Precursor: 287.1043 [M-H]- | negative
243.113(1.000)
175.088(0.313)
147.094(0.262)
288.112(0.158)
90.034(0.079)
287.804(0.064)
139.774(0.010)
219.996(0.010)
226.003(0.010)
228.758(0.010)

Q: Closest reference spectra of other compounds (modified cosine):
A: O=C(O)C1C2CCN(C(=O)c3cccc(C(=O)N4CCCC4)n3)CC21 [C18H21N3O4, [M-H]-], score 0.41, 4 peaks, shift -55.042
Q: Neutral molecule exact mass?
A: 288.1110
Q: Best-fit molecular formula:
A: C15H16N2O4
Q: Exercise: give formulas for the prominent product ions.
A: 243.113 C14H15N2O2-; 175.088 C10H11N2O-; 147.094 C9H11N2-; 90.034 C6H4N-
Q: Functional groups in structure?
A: carboxylic acid, amide, lactam, benzene ring
Q: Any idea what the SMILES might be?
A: O=C(O)C1CC1C(=O)Nc1cccc(N2CCCC2=O)c1
Q: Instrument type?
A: Bruker timsTOF Pro 2
Q: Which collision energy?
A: 20/40/60 eV combined
Q: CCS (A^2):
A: 178.6
